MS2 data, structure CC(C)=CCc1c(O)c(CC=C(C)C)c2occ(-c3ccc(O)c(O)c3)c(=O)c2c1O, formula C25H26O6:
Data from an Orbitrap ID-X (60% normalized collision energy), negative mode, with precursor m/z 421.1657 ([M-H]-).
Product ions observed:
S [above 30% of base peak]	323.0543
M [5-30%]	133.0292 149.0242 215.0342 269.0808 [C16H13O4-] 279.0638 [C17H11O4-] 295.0588 [C17H11O5-] 311.0536 [C17H11O6-] 363.0851 365.1009 [C21H17O6-] 377.1000 405.1329 [C24H21O6-]
